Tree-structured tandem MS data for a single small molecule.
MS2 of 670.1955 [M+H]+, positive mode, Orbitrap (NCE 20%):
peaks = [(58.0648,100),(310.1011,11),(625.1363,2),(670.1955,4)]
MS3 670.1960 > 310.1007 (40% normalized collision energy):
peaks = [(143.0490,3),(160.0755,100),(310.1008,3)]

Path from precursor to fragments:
C35H33FN5O4S2+ -(C18H17FN2O3S)-> C17H16N3OS+
What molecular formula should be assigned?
C35H32FN5O4S2
Propose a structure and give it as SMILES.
CN(C)CC#Cc1ccc(OCCCc2sc(N3CCc4cccc(C(=O)Nc5nc6ccccc6s5)c4C3)nc2C(=O)O)c(F)c1
